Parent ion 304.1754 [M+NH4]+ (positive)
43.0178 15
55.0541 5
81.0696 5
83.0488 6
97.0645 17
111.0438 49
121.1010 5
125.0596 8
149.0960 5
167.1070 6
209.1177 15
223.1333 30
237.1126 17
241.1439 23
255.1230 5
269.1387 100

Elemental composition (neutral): C14H22O6. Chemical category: Fatty alcohols. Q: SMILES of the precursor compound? CCC(C)(C(=O)CC1C(=O)OC(C)(O)C1C)C(=O)OC. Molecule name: methyl 2-ethyl-4-[(3R,4R,5S)-5-hydroxy-4,5-dimethyl-2-oxooxolan-3-yl]-2-methyl-3-oxobutanoate. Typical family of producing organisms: Pleosporaceae. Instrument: Orbitrap ID-X. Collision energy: NCE 15/20/60 merged.
